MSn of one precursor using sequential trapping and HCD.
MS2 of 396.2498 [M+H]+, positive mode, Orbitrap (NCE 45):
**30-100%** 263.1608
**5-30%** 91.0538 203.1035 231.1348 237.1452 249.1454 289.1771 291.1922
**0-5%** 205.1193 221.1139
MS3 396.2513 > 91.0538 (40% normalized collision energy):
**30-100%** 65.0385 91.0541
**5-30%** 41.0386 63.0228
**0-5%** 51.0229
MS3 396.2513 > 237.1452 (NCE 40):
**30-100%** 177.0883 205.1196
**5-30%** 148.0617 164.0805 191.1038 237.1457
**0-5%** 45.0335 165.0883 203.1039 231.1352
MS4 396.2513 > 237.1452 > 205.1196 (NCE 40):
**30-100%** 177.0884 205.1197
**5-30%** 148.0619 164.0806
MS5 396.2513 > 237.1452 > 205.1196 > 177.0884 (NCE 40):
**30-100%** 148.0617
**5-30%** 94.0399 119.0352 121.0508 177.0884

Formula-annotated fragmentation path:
C21H30N7O+ -(C14H23N7O)-> C7H7+
C21H30N7O+ -(C11H13N)-> C10H17N6O+ -(CH4O)-> C9H13N6+ -(C2H4)-> C7H9N6+
{"formula": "C21H29N7O", "smiles": "N1(c2nc(NCCCOC)c3cnn(C)c3n2)CCN(Cc2ccccc2)CC1"}
